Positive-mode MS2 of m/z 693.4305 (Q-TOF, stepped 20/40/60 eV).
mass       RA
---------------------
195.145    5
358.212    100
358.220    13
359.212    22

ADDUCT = [2M+Na]+
FORMULA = C18H29N3O3
